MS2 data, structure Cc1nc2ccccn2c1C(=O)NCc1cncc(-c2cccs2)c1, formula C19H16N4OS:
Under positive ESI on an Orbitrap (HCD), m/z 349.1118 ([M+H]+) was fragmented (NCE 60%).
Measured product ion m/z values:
mz_array: [78.0337,79.0414,90.0336,96.0441,118.0523,119.0602,130.0650,131.0602,132.0680,133.0758,147.0261,158.0711,159.0551,173.0294,174.0372,175.0450,175.0740,176.0818,217.0432,349.1119]
intensity_array: [9.0,3.2,3.5,62.5,2.3,4.4,2.6,62.0,14.9,88.3,4.1,5.0,100.0,4.4,11.6,5.5,5.8,2.5,30.7,5.2]
label: ["C5H4N+","C5H5N+","C6H4N+",null,"C7H6N2+","C7H7N2+",null,"C8H7N2+","C8H8N2+","C8H9N2+",null,"C9H8N3+","C9H7N2O+","C10H7NS+","C10H8NS+","C10H9NS+","C9H9N3O+","C9H10N3O+","C11H9N2OS+","C19H17N4OS+"]
